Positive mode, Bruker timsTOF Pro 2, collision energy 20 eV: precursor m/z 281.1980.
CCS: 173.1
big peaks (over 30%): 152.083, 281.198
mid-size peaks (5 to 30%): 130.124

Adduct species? [M+H]+. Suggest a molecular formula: C14H24N4O2. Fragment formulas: 152.083 C7H10N3O+, 130.124 C7H16NO+. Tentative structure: CCc1cc(NC(=O)N2CCOC(C)(CC)C2)n(C)n1. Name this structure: 2-ethyl-N-(3-ethyl-1-methyl-1H-pyrazol-5-yl)-2-methylmorpholine-4-carboxamide.
